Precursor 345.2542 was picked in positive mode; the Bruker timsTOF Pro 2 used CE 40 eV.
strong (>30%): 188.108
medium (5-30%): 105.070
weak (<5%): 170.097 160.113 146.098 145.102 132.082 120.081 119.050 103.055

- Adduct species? [M+H]+
- Assigned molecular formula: C21H32N2O2
- Molecular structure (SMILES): CC1(C)CC(NCc2ccc(CN3CCCC3=O)cc2)CC(C)(C)O1
- Title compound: 1-[(4-{[(2,2,6,6-tetramethyloxan-4-yl)amino]methyl}phenyl)methyl]pyrrolidin-2-one
